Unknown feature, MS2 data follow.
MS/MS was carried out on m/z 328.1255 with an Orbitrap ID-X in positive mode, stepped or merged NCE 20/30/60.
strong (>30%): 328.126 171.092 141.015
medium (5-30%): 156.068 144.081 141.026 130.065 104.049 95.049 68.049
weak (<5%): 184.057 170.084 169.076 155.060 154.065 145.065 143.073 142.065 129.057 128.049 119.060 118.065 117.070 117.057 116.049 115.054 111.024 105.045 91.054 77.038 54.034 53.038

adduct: [M+H]+
neutral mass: 327.1183
formula: C18H15F2N3O
rdbe: 12
groups: amide; benzene ring; pyrazole; aryl fluoride
smiles: O=C(NCCc1cnn(-c2ccccc2)c1)c1cccc(F)c1F
